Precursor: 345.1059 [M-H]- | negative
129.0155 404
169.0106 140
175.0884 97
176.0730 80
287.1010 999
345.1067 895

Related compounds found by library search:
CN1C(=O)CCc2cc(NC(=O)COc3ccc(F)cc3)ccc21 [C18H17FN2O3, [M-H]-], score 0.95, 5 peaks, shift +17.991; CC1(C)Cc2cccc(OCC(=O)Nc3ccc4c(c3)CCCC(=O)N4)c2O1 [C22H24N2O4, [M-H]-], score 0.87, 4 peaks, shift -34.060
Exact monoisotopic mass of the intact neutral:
346.1129
Possible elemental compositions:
C18H16F2N2O3 (+0.8 ppm), C14H22ClF3O4 (-7.8 ppm), C12H25Cl2FN4S (-8.5 ppm); 89 CHNOPSFCl formulas within 10 ppm
What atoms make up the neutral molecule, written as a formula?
C18H16F2N2O3
Calculated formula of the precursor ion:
C18H15F2N2O3-
Give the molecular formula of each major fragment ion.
287.1010 C16H13F2N2O-; 169.0106 C8H3F2O2-; 129.0155 C6H3F2O-
Functional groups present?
amide; lactam; benzene ring; aryl fluoride
Proposed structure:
CN1C(=O)CCc2cc(NC(=O)COc3ccc(F)c(F)c3)ccc21
Which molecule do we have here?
2-(3,4-difluorophenoxy)-N-(1-methyl-2-oxo-1,2,3,4-tetrahydroquinolin-6-yl)acetamide
Instrument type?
Bruker timsTOF Pro 2
Energy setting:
20 eV
Collision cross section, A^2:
185.8
